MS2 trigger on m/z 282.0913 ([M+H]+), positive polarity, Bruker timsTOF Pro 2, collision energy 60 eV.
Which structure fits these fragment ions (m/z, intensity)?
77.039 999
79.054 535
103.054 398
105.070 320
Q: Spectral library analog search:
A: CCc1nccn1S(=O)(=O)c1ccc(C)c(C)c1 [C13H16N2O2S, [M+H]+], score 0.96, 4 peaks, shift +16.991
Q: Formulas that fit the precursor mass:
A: C12H15N3O3S (+2.2 ppm), C14H16ClNO3 (+7.7 ppm), C12H18ClF2NS (+8.4 ppm); 32 CHNOPSFCl formulas within 10 ppm
Q: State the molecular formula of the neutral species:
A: C12H15N3O3S
Q: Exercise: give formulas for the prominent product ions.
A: 105.070 C8H9+; 103.054 C8H7+; 77.039 C6H5+
Q: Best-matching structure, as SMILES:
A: CCc1nnc(NS(=O)(=O)c2ccc(C)cc2C)o1
